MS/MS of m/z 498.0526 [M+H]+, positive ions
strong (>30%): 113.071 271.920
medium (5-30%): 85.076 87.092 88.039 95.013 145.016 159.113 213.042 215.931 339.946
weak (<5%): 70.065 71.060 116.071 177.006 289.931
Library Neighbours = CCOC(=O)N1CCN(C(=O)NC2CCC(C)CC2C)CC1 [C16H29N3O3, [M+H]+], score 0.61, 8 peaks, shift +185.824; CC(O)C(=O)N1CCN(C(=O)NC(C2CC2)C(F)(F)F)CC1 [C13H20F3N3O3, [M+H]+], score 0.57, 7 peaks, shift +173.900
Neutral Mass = 497.0448
Formula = C19H20IN3O5
Smiles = c1(NC(=O)c2ccco2)ccc(I)cc1C(=O)N1CCN(C(=O)OCC)CC1
Instrument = Orbitrap ID-X
Collision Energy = NCE 60%
